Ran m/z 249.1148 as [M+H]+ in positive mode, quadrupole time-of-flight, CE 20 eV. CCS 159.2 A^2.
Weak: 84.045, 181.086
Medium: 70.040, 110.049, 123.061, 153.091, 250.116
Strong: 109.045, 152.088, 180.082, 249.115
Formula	C12H13FN4O
Groups	amide; benzene ring; aryl fluoride
Smiles	CC(C(=O)NCc1ccccc1F)n1cncn1
